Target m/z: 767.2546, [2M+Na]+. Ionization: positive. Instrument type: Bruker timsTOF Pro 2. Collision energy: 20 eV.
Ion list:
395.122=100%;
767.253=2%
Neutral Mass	372.1319
Formula	C17H22F2N2O3S
